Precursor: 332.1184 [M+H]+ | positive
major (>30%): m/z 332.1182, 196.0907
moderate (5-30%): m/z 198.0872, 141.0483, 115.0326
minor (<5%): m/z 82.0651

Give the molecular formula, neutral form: C15H17N5O2S
Which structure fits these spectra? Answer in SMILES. Cc1csc(N2CCN(Cc3nc(-c4ccoc4)no3)CC2)n1
Instrument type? Bruker timsTOF Pro 2
CE: 20 eV
CCS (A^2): 180.1
